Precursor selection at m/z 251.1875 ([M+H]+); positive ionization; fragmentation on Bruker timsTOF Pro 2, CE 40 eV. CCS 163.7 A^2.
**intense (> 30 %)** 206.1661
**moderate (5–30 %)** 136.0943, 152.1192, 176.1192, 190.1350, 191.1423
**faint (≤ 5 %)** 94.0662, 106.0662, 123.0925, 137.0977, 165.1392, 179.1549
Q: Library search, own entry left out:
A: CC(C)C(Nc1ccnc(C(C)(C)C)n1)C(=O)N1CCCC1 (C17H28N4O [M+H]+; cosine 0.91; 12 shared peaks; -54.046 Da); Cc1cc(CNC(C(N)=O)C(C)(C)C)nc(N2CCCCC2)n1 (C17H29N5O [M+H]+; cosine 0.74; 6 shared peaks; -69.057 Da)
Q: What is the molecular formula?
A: C13H22N4O
Q: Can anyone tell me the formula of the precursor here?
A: C13H23N4O+
Q: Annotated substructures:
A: amide; pyrimidine
Q: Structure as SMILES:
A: CC(C)C(Nc1ccnc(C(C)(C)C)n1)C(N)=O
